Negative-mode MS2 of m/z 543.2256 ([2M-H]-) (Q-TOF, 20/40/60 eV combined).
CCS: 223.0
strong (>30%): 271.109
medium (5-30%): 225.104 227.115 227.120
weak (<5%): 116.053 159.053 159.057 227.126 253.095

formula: C15H16N2O3
fragments: 271.109 C15H15N2O3-, 227.120 C14H15N2O-, 225.104 C14H13N2O-
smiles: O=C(O)C1CCN(C(=O)c2cccc3cc[nH]c23)CC1
